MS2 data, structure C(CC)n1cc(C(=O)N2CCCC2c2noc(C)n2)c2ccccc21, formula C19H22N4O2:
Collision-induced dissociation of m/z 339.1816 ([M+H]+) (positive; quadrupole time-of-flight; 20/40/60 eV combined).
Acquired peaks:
BIG PEAKS (30-100%):
144.0449	186.0923
MID-SIZE PEAKS (5-30%):
116.0501
